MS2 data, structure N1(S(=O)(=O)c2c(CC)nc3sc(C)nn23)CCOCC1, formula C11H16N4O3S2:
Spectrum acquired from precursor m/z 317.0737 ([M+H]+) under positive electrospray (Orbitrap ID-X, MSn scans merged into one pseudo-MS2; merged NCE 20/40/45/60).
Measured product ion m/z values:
strong (>30%): 317.074 [C11H17N4O3S2+]
medium (5-30%): 67.041 [C4H5N+] 71.990 [C2H2NS+] 86.060 [C4H8NO+] 98.006 99.014 100.021 125.017 126.024 127.032 166.043 [C7H8N3S+] 168.059 [C7H10N3S+]
